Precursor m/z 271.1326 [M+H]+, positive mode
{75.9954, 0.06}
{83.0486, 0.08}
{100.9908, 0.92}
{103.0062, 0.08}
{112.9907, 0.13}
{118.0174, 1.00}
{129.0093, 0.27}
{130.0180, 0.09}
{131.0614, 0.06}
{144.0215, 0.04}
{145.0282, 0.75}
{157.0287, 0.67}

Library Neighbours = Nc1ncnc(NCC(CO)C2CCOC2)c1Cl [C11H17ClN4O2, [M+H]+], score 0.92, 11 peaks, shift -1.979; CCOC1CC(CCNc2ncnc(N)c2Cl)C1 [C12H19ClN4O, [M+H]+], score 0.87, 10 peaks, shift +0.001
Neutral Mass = 270.1247
Candidate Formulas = C9H20ClFN4O2 (-2.1 ppm), C12H19ClN4O (+2.2 ppm), C10H24ClN2O2P (-4.0 ppm), C7H19FN6O2S (-7.8 ppm), C9H19FN2O6 (+9.7 ppm); 24 CHNOPSFCl formulas within 10 ppm
Formula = C12H19ClN4O
Groups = pyrimidine; aryl chloride
Smiles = C1(C(C)C)OCCC1CNc1ncnc(N)c1Cl
Instrument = Bruker timsTOF Pro 2
Collision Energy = 60 eV
Ccs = 163.1
